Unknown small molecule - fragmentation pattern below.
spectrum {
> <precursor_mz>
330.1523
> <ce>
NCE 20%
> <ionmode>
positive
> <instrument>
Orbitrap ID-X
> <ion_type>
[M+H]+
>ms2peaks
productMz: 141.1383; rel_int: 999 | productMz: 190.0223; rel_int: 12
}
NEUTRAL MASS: 329.1463
PRECURSOR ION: C14H19F3N5O+
FRAGMENTS: 141.1383 C8H17N2+
FORMULA: C14H18F3N5O
RDBE: 7
GROUPS: tertiary amine; urea; piperazine; pyrimidine; trifluoromethyl
SMILES: O=C(Nc1cc(C(F)(F)F)ncn1)N1CCN(C2CCC2)CC1
NAME: 4-cyclobutyl-N-[6-(trifluoromethyl)pyrimidin-4-yl]piperazine-1-carboxamide
